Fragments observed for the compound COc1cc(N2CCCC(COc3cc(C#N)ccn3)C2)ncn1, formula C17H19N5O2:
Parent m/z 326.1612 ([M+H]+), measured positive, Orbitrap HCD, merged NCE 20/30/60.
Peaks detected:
81.070 : 5 = C6H9+; 109.040 : 4 = C5H5N2O+; 111.055 : 22 = C5H7N2O+; 138.066 : 14 = C6H8N3O+; 152.082 : 65 = C7H10N3O+; 178.098 : 4 = C9H12N3O+; 206.129 : 100 = C11H16N3O+; 326.161 : 50 = C17H20N5O2+
